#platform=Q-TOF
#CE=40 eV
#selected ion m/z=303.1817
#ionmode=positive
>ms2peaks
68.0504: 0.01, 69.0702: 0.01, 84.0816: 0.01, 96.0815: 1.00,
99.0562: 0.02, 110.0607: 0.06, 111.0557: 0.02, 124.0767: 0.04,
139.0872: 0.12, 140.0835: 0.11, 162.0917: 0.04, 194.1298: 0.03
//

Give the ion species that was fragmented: [M+H]+
Assigned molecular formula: C16H22N4O2
What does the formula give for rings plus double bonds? 8
Contained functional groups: tertiary amine; pyridine; piperidine
Connectivity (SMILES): CCc1nnc(CN2CCC(Oc3cccc(C)n3)CC2)o1
